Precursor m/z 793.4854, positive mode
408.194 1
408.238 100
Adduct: [2M+Na]+
Formula: C21H31N5O2
Precursor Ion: C42H62N10NaO4+
Instrument: Bruker timsTOF Pro 2
Collision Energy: 40 eV
Ccs: 279.2
